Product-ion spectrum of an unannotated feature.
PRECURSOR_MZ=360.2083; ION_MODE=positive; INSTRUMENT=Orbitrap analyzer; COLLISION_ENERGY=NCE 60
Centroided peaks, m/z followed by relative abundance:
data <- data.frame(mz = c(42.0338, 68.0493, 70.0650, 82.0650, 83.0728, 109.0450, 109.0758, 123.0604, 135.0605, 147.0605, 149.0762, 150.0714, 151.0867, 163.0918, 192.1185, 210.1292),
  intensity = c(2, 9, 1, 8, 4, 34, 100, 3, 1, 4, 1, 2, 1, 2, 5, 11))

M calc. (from [M+H]+): 360.2083 - 1.0073 = 359.2010 Da
Accurate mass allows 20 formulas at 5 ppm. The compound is C20H26FN3O2 (+0.3 ppm, 9 rings plus double bonds).
Product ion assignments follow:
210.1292 C12H17FNO+, loss of C8H10N2O
109.0758 C6H9N2+, loss of C14H18FNO2
109.0450 C7H6F+, loss of C13H21N3O2; fluorobenzyl
82.0650 C5H8N+, loss of C15H19FN2O2
68.0493 C4H6N+, loss of C16H21FN2O2
Product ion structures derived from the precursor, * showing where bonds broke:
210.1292 *N1CCC(CO)(Cc2ccc(F)cc2)C1
109.0758 *Cc1c(C)n[nH]c1C
109.0450 *Cc1ccc(F)cc1
Result: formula C20H26FN3O2, SMILES Cc1n[nH]c(C)c1CCC(=O)N1CCC(CO)(Cc2ccc(F)cc2)C1
